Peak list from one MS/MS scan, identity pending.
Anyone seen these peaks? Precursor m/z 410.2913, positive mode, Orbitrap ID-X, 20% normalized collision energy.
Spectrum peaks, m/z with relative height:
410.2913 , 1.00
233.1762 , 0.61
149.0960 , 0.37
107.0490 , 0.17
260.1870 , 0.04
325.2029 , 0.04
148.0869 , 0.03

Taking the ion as [M+H]+, the neutral mass is 410.2913 - 1.0073 = 409.2840 Da.
The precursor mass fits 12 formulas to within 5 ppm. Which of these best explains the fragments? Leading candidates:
C24H35N5O -0.3 ppm, 100%
C21H36FN5O2 -3.1 ppm, 97%
C22H40N3O2P -4.4 ppm, 48%
C23H40ClN3O -4.8 ppm, 48%
Coverage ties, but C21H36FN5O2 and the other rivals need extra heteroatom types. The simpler C24H35N5O is right (-0.3 ppm; RDBE 10).
Going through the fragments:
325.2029 C19H25N4O+, loss of C5H11N
260.1870 C14H22N5+, loss of C10H14O
233.1762 C13H21N4+, loss of C11H15NO
149.0960 C10H13O+, loss of C14H23N5
107.0490 C7H7O+, loss of C17H29N5; hydroxybenzyl
Verdict: 1-(6-{[4-(PROPAN-2-YLOXY)PHENYL]METHYL}-5H,6H,7H,8H-PYRIDO[4,3-D]PYRIMIDIN-2-YL)-4-PROPYLPIPERAZINE, formula C24H35N5O, SMILES CCCN1CCN(c2ncc3c(n2)CCN(Cc2ccc(OC(C)C)cc2)C3)CC1.
